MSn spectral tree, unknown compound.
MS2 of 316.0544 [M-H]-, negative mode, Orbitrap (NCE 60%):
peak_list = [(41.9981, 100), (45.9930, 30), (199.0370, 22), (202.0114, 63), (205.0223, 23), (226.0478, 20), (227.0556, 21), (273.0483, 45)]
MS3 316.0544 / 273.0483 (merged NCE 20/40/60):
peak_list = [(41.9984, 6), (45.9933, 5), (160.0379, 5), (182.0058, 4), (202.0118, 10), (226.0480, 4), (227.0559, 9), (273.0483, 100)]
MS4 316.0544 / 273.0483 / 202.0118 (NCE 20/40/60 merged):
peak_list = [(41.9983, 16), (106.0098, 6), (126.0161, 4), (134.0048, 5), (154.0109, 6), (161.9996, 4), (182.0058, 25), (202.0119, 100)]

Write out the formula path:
C12H9F3N3O4-, minus CHNO gives C11H8F3N2O3-, minus C3H5NO gives C8H3F3NO2-
Based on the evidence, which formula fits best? C12H10F3N3O4. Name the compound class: Imidazolidines. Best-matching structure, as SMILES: CC1(C)NC(=O)N(c2ccc([N+](=O)[O-])c(C(F)(F)F)c2)C1=O. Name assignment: nilutamide.
